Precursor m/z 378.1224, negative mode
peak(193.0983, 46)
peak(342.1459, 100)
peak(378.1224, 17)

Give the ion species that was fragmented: [M+Cl]-
Formula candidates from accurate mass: C18H21N3O4 (-0.6 ppm), C13H21F4N3O3 (+3.2 ppm), C19H22FN3S (+3.4 ppm), C19H17N7 (-4.5 ppm); 25 CHNOPSFCl formulas within 5 ppm
MolecularFormula: C18H21N3O4
Losses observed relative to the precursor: ClH (hydrogen chloride) to 342.1459
Which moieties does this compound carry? ester; methoxy; urea; benzene ring; pyridine
What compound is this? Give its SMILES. CCOC(=O)c1cc(NC(=O)Nc2cccc(OC)c2)c(C)nc1C
Which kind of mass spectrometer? Orbitrap ID-X
Which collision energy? NCE 15%
